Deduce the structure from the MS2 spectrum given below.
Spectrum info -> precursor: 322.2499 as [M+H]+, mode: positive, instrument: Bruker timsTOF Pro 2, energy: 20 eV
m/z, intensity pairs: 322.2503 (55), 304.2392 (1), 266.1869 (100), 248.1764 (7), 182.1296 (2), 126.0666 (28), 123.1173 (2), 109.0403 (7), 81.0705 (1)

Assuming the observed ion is [M+H]+, M is 322.2499 - 1.0073 = 321.2426 Da.
We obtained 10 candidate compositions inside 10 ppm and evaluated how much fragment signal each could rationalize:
C11H31N9S +1.0 ppm, 75%
C16H36NO3P -2.0 ppm, 98%
C17H36ClNO2 -2.6 ppm, 78%
C18H31N3O2 +3.1 ppm, 100%
C13H32ClN7 +5.8 ppm, 77%
The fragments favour C18H31N3O2 (+3.1 ppm; RDBE 5).
Observed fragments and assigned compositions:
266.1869 C14H24N3O2+, loss of butene (C4H8)
248.1764 C14H22N3O+, loss of C4H10O
126.0666 C5H8N3O+, loss of C13H24O
109.0403 C5H5N2O+, loss of C13H27NO
Substructures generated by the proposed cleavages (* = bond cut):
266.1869 *n1nc(C(=O)NC(CCO)C2CCCCC2)cc1C
248.1764 *CCC(NC(=O)c1cc(C)n(*)n1)C1CCCCC1
126.0666 *NC(=O)c1cc(C)n(*)n1
109.0403 *C(=O)c1cc(C)n(*)n1
The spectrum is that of 1-tert-butyl-N-(1-cyclohexyl-3-hydroxypropyl)-5-methyl-1H-pyrazole-3-carboxamide, C18H31N3O2, SMILES Cc1cc(C(=O)NC(CCO)C2CCCCC2)nn1C(C)(C)C.
